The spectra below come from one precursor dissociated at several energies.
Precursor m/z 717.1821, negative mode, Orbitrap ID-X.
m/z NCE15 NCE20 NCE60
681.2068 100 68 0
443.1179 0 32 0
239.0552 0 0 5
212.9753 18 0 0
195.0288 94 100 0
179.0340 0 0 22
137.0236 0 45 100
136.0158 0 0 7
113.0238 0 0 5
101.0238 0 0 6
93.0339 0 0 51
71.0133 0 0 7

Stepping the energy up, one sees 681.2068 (C31H37O17-) lose its lead to 137.0236 (C7H5O3-).
{"adduct": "[M+Cl]-", "fragments": "681.2068 C31H37O17-; 195.0288 C9H7O5-; 179.0340 C9H7O4-; 137.0236 C7H5O3-; 93.0339 C6H5O-", "formula": "C31H38O17", "class": "Cinnamic acids and derivatives / Hydroxycinnamic acids and derivatives", "smiles": "COc1cc(C=CC(=O)OC2C(O)C(CO)OC2(CO)OC2OC(COC(=O)c3ccc(O)cc3)C(O)C(O)C2O)cc(OC)c1OC", "name": "Tenuifoliside A"}
